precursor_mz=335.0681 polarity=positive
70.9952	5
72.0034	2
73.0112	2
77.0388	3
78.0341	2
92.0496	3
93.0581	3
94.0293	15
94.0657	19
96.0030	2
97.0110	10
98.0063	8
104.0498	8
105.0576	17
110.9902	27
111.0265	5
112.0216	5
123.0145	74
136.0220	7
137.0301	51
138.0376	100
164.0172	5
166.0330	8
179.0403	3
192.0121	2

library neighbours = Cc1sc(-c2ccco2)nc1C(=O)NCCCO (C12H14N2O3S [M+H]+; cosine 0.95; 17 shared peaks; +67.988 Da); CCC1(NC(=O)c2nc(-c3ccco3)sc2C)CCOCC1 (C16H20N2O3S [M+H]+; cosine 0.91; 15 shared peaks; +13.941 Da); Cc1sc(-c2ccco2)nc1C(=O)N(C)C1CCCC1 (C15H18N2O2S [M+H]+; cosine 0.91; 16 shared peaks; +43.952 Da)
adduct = [M+H]+
formula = C13H13F3N2O3S
fragments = 138.0376 C7H8NS+; 136.0220 C7H6NS+; 110.9902 C5H3OS+; 98.0063 C4H4NS+
groups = amide, alcohol, furan, thiazole, trifluoromethyl
smiles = Cc1sc(-c2ccco2)nc1C(=O)NCCC(O)C(F)(F)F
name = 2-(furan-2-yl)-5-methyl-N-(4,4,4-trifluoro-3-hydroxybutyl)-1,3-thiazole-4-carboxamide
instrument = Bruker timsTOF Pro 2
collision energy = 60 eV
ccs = 172.4
